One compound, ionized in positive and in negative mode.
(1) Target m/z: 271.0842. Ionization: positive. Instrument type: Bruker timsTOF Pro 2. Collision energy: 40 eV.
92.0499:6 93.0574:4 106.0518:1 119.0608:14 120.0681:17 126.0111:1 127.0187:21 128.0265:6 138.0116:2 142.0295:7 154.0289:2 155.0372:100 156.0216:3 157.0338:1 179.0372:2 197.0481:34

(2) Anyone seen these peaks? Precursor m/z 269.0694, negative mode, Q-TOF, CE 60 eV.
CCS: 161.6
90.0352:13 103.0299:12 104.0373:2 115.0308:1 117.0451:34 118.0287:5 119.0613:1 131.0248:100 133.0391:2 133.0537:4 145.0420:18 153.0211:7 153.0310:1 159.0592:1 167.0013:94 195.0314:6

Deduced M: 270.0769 from 271.0842 as [M+H]+, 270.0767 from 269.0694 as [M-H]-.
{"formula": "C12H15ClN2O3", "fragments": "from the [M-H]- precursor, 167.0013 C7H4ClN2O-, 131.0248 C7H3N2O-, 117.0451 C7H5N2-, 103.0299 C6H3N2-, 90.0352 C6H4N-", "name": "ethyl 2-[(2-chloro-5-acetamidophenyl)amino]acetate", "smiles": "c1cc(Cl)c(NCC(=O)OCC)cc1NC(C)=O"}
